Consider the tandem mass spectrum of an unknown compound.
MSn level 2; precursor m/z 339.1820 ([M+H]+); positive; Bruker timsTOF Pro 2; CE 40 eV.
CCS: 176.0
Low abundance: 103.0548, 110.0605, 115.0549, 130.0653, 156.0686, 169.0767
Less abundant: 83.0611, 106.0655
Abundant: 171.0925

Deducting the [M+H]+ adduct from the precursor gives 339.1820 - 1.0073 = 338.1747 Da.
Mass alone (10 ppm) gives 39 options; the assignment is C19H22N4O2, error +1.3 ppm, RDBE 11.
Key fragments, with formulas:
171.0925 C11H11N2+, loss of C8H12N2O2
169.0767 C11H9N2+, loss of C8H14N2O2
106.0655 C7H8N+, loss of C12H15N3O2
83.0611 C4H7N2+, loss of C15H16N2O2
Annotated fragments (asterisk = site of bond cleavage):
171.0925 *C(Cc1ncc[nH]1)c1ccccc1
169.0767 *C(Cc1ncc[nH]1)c1ccccc1
106.0655 *NC(*)c1ccccc1
83.0611 *Cc1ncc[nH]1
It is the C19H22N4O2 compound drawn as Cc1noc(C)c1CCC(=O)NC(Cc1ncc[nH]1)c1ccccc1.
